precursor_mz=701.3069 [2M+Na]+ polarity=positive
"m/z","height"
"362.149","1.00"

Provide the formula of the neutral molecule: C19H21N3O3. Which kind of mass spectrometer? Bruker timsTOF Pro 2. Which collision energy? 20 eV. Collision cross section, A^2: 253.9.
